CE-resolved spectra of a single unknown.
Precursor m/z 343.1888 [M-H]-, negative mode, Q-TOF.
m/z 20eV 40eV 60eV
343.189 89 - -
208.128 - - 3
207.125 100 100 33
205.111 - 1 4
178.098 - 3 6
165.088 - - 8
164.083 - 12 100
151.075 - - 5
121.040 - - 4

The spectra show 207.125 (C10H15N4O-) as the strongest signal at low energy, with 164.083 (C8H10N3O-) taking its place at high energy.
Question: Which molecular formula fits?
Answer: C17H24N6O2
Question: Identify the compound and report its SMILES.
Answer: CCn1cc(CC(=O)N2CCC(c3cc(O)nc(N(C)C)n3)C2)cn1
Question: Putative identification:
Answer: 1-{3-[2-(dimethylamino)-6-hydroxypyrimidin-4-yl]pyrrolidin-1-yl}-2-(1-ethyl-1H-pyrazol-4-yl)ethan-1-one
